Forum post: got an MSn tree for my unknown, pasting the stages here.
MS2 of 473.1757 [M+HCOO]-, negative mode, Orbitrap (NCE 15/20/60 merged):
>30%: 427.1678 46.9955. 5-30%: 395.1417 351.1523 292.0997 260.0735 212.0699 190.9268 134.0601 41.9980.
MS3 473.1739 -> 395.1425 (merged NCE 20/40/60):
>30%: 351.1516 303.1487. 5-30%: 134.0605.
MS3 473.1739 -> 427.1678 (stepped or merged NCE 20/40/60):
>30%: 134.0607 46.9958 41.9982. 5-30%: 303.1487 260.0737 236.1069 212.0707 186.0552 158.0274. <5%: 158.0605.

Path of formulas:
C24H29N2O6S- -(C2H6O3)-> C22H23N2O3S-
C24H29N2O6S- -(CH2O2)-> C23H27N2O4S-
1. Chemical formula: C23H28N2O4S
2. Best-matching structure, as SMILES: COC(=O)C(CCSC)NC(=O)C(Cc1ccccc1)NC(=O)c1ccc(C)cc1
